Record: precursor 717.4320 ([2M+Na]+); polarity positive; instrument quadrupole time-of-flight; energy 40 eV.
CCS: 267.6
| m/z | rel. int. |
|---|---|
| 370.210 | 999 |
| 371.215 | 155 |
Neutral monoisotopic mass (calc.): 347.2209
Which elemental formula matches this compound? C19H29N3O3
